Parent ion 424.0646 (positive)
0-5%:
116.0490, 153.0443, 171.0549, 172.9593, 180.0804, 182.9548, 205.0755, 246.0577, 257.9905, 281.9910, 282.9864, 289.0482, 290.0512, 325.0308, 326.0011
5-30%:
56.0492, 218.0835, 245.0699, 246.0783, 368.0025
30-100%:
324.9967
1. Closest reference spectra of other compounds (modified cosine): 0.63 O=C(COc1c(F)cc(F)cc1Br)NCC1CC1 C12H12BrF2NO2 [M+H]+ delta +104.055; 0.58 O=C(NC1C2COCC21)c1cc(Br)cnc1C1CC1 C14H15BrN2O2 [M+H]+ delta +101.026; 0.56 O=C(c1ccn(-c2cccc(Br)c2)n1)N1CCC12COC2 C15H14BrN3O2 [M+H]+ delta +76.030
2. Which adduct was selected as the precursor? [M+H]+
3. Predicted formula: C21H18BrN3O2
4. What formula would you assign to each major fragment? 368.0025 C17H11BrN3O2+
5. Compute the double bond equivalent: 14
6. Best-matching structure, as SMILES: CCCCn1c(=O)nc2n(-c3cccc(Br)c3)c3ccccc3cc-2c1=O
7. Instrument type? Orbitrap ID-X
8. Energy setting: 60% (normalized)
